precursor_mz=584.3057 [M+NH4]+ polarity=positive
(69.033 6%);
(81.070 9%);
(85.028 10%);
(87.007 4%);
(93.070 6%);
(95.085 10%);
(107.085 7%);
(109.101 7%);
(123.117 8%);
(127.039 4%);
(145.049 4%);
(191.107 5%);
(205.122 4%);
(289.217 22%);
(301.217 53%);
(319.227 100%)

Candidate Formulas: C29H41F2N2O5P (-0.4 ppm), C21H37F3N10O3S (-0.7 ppm), C29H42O11 (-1.5 ppm), C23H46ClF2N2O7P (+3.4 ppm), C29H46Cl2F2O4 (-4.0 ppm); 196 CHNOPSFCl formulas within 5 ppm
Formula: C29H42O11
Rdbe: 9
Class: Prenol lipids / Terpene glycosides
Smiles: C(=O)(O)CC(=O)OCC1OC(OCC2(C)CCCC3(C)C(CCC4=CCOC4=O)C(=C)CCC23)C(O)C(O)C1O
Instrument: Orbitrap ID-X
Collision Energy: NCE 15/20/60 merged
